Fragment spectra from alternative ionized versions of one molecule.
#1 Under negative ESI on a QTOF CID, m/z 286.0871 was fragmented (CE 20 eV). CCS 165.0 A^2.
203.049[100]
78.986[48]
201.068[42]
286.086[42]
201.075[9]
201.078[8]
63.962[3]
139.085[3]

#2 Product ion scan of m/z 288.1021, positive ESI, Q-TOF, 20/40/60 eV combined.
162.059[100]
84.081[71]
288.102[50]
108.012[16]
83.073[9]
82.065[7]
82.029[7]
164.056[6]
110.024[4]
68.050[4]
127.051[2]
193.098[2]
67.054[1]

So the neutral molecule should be 287.0944 from 286.0871 as [M-H]-, 287.0948 from 288.1021 as [M+H]+.
Molecular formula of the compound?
C11H17N3O4S
Which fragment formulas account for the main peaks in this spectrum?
from the [M-H]- precursor, 203.049 C7H11N2O3S-; 78.986 CH3O2S-; 63.962 O2S-
Report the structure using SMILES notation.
Cc1cc(C(=O)NC2CCCN(S(C)(=O)=O)C2)on1
Proper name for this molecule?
N-(1-methanesulfonylpiperidin-3-yl)-3-methyl-1,2-oxazole-5-carboxamide
